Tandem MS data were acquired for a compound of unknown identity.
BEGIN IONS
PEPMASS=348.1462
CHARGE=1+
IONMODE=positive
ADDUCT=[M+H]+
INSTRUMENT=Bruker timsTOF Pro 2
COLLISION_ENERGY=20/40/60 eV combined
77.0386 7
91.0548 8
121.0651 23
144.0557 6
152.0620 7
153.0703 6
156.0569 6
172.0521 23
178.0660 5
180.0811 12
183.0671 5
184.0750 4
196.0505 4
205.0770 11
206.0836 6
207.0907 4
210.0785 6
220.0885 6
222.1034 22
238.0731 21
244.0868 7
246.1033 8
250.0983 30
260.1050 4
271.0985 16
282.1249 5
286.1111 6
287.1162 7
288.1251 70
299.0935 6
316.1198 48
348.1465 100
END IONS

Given [M+H]+, one obtains M = 348.1462 - 1.0073 = 347.1389 Da.
At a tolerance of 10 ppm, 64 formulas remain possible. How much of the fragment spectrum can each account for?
C9H26N5O5PS -0.9 ppm, 74%
C10H19FN9O2P +1.7 ppm, 97%
C19H17N5O2 +2.0 ppm, 97%
C11H21N7O4S +3.9 ppm, 88%
Equal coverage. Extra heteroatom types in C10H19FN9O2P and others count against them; C19H17N5O2 stands (+2.0 ppm, RDBE 14).
Identify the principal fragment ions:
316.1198 C18H14N5O+, loss of methanol (CH4O)
288.1251 C17H14N5+, loss of C2H4O2
271.0985 C17H11N4+, loss of C2H7NO2
238.0731 C12H8N5O+, loss of C7H10O
180.0811 C13H10N+, loss of C6H8N4O2
121.0651 C8H9O+, loss of C11H9N5O
91.0548 C7H7+, loss of C12H11N5O2; benzyl/tropylium
Structural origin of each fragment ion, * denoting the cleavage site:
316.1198 *C(C(=O)Nc1ccc(-n2cc(C#N)c(N)n2)cc1)c1ccccc1
238.0731 *C(*)C(=O)Nc1ccc(-n2cc(C#N)c(N)n2)cc1
121.0651 *C(OC)c1ccccc1
91.0548 *C(*)c1ccccc1
Match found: C19H17N5O2 / COC(C(=O)Nc1ccc(-n2cc(C#N)c(N)n2)cc1)c1ccccc1
